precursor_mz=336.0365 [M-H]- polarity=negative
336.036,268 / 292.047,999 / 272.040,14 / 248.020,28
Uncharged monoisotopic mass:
337.0432
Formulas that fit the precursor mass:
C12H13F2NO6S (+1.8 ppm), C8H18ClFN3O4PS (+2.8 ppm), C12H17Cl2N3O2S (+5.7 ppm), C13H14F3NO2S2 (+5.8 ppm), C10H10ClF6N3O (+6.3 ppm); 99 CHNOPSFCl formulas within 10 ppm
Give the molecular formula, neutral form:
C12H13F2NO6S
Major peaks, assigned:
292.047 C11H12F2NO4S-
Anyone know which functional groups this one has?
carboxylic acid; methoxy; sulfonamide; benzene ring; morpholine; aryl fluoride
Output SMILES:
COc1cc(F)c(S(=O)(=O)N2CCOC(C(=O)O)C2)cc1F
Instrument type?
Bruker timsTOF Pro 2
CE:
20 eV
Collision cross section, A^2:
159.1
